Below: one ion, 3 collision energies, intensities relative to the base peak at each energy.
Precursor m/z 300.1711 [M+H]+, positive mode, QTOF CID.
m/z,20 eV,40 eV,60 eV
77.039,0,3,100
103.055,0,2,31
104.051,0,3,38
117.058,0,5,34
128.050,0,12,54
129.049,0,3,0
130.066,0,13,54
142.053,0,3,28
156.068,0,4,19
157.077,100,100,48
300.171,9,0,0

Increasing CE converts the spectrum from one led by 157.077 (C10H9N2+) to one led by 77.039 (C6H5+).
FORMULA	C17H21N3O2
SMILES	CC1C(C(=O)O)CCCN1Cc1cnn(-c2ccccc2)c1
